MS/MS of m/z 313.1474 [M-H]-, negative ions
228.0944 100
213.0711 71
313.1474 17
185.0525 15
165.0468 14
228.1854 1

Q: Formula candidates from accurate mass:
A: C9H21ClF2N8 (+0.3 ppm), C17H19FN4O (+1.2 ppm), C11H21F3N4O3 (-6.0 ppm); 35 CHNOPSFCl formulas within 10 ppm
Q: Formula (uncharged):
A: C17H19FN4O
Q: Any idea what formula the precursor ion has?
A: C17H18FN4O-
Q: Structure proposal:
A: Cc1cc(F)cc2c(N(C)CC(=O)NC(C)C)c(C#N)cnc12
Q: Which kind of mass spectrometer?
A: Bruker timsTOF Pro 2
Q: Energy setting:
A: 20/40/60 eV combined
Q: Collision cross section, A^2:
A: 169.5
